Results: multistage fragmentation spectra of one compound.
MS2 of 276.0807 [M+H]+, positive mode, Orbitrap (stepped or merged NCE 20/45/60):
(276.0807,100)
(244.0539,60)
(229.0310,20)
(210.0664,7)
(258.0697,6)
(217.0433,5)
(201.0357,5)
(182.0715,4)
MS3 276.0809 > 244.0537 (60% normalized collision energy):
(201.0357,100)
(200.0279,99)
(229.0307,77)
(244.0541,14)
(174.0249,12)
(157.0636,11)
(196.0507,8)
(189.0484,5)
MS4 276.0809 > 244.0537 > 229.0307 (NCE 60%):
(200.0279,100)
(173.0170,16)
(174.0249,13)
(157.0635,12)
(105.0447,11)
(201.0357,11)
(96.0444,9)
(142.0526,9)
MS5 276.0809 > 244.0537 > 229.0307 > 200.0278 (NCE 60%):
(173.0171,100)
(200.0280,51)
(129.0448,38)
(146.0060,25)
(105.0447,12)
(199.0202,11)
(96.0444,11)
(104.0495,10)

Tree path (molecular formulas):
C13H14N3O2S+ -(CH4O)-> C12H10N3OS+ -(CH3)-> C11H7N3OS+ -(CHO)-> C10H6N3S+
1. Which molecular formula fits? C13H13N3O2S
2. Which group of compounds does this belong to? Organoheterocyclic compounds > Pyridines and derivatives > Bipyridines and oligopyridines
3. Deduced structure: n1c(-c2ccccn2)cc(OC)c(SC)c1C=NO
4. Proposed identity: Collismycin A
5. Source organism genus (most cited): Streptomyces
